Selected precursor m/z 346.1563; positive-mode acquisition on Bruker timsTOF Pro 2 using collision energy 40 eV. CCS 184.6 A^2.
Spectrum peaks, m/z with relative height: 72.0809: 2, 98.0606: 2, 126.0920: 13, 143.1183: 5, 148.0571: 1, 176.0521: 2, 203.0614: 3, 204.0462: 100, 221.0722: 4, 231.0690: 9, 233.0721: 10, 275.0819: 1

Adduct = [M+H]+
Neutral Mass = 345.1489
Fragments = 233.0721 C12H10FN2O2+; 204.0462 C11H7FNO2+; 126.0920 C7H12NO+
Formula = C18H20FN3O3
Groups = amide; benzene ring; pyridine; pyrrolidine; aryl fluoride
Smiles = Cc1cc(F)cc2c(=O)c(C(=O)NCCC(=O)N3CCCC3)c[nH]c12
